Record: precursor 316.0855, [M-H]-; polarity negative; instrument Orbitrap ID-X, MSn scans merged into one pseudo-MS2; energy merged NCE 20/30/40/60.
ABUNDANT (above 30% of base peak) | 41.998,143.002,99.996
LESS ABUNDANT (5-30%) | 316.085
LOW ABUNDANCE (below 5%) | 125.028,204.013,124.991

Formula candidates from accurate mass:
C16H16ClN3O2 (-1.0 ppm), C11H13F2N5O4 (-2.5 ppm), C9H13ClFN9O (+3.8 ppm), C11H19ClF3N3S (-4.0 ppm), C12H17FN3O4P (-4.1 ppm); 23 CHNOPSFCl formulas within 5 ppm
Molecular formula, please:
C16H16ClN3O2
Parent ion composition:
C16H15ClN3O2-
What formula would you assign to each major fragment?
143.002 C5H4ClN2O-, 99.996 C4H3ClN-, 41.998 CNO-
List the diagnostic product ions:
41.998 = cyanate
Report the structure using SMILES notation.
O=C1CCC(NC(=O)c2cc(Cl)c[nH]2)C(c2ccccc2)N1
